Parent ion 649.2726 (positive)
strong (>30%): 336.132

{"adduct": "[2M+Na]+", "neutral_mass": "313.1426", "formula": "C17H19N3O3", "precursor_ion": "C34H38N6NaO6+", "fragments": "336.132 C17H19N3NaO3+", "rdbe": "10", "instrument": "Bruker timsTOF Pro 2", "collision_energy": "20 eV", "ccs": "253.0"}
